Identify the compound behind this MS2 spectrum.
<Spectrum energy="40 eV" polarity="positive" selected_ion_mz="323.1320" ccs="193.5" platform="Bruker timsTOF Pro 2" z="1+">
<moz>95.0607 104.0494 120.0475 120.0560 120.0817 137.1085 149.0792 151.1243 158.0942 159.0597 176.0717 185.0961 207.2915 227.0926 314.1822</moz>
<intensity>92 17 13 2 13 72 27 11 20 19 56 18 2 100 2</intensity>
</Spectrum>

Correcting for [M+H]+, the parent compound comes out at 323.1320 - 1.0073 = 322.1247 Da.
Taking C15H16F2N4O2 from the 50 candidates at 10 ppm (+1.8 ppm error, RDBE 9).
Observed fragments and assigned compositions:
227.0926 C12H11N4O+, loss of C3H6F2O
176.0717 C10H10NO2+, loss of C5H7F2N3
104.0494 C7H6N+, loss of C8H11F2N3O2
95.0607 C5H7N2+, loss of C10H10F2N2O2
Structure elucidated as C(=O)(Nc1c(C(F)F)n[nH]c1C)c1cccc(NC(=O)CC)c1; its formula is C15H16F2N4O2.
